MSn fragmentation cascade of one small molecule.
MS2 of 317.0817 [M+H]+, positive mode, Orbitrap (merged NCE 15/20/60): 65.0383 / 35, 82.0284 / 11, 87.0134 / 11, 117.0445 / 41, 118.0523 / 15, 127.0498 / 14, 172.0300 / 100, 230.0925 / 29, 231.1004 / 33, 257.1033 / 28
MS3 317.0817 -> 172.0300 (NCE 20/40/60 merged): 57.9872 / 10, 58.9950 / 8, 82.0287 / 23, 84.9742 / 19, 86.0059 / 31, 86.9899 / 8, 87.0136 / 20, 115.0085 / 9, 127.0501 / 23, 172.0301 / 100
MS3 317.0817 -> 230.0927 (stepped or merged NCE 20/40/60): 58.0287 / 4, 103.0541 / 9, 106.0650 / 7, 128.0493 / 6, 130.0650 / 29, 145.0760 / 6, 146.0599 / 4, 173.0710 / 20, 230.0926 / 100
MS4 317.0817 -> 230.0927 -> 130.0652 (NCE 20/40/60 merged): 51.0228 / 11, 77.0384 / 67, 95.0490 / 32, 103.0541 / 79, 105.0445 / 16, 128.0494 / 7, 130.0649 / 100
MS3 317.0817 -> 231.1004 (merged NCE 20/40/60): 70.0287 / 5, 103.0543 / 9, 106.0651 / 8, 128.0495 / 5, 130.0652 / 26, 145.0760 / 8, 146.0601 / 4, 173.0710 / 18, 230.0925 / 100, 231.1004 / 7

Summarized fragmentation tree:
C13H13N6O2S+ -(C7H5N4)-> C6H8N2O2S+
Predicted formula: C13H12N6O2S. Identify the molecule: 1,3-dimethyl-6-[(1-phenyl-1H-tetraazol-5-yl)sulfanyl]-2,4(1H,3H)-pyrimidinedione. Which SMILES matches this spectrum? Cn1c(Sc2nnnn2-c2ccccc2)cc(=O)n(C)c1=O.
